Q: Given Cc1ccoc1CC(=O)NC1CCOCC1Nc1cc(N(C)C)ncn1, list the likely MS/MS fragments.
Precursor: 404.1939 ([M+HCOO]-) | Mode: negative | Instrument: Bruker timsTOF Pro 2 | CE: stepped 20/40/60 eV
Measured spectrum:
[358.1897, 100]
[236.1524, 29]
[262.1320, 25]
[137.0826, 3]
[163.0990, 2]
